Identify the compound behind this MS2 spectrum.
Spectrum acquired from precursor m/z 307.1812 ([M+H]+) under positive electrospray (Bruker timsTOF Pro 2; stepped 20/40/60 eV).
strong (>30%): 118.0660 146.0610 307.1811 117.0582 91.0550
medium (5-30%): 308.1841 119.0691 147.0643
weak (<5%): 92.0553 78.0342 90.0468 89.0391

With [M+H]+ as the ion type, we get M = 307.1812 - 1.0073 = 306.1739.
Candidates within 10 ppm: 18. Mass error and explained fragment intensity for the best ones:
C17H23FN2O2 -1.4 ppm, 88%
C20H22N2O +2.3 ppm, 88%
C13H19FN8 +7.4 ppm, 64%
C17H26N2OS -8.7 ppm, 88%
Result: C20H22N2O (+2.3 ppm, RDBE 11). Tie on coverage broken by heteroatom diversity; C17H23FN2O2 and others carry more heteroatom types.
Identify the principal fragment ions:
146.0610 C9H8NO+, loss of C11H15N
118.0660 C8H8N+, loss of C12H15NO
117.0582 C8H7N+, loss of C12H16NO
91.0550 C7H7+, loss of C13H16N2O; benzyl/tropylium
78.0342 C5H4N+, loss of C15H19NO
Cleaved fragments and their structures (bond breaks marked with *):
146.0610 *C(=O)C1(c2ccccn2)CC1
118.0660 *C1(c2ccccn2)CC1
117.0582 *C1(c2ccccn2)CC1
91.0550 *Cc1ccccc1
The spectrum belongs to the C20H22N2O compound O=C(N1CCC(Cc2ccccc2)C1)C1(c2ccccn2)CC1.
The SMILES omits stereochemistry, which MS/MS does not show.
